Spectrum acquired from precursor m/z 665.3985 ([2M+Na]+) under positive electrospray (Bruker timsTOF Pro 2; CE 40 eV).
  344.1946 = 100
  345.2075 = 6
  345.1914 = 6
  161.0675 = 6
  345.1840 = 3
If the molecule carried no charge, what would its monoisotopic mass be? 321.2052. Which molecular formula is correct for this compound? C17H27N3O3. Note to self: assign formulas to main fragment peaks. 344.1946 C17H27N3NaO3+.
